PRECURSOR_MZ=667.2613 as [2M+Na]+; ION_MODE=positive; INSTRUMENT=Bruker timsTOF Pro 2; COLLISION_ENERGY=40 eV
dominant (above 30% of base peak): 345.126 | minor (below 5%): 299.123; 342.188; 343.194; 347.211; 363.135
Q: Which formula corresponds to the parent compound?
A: C16H22N2O3S
Q: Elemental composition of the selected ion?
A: C32H44N4NaO6S2+
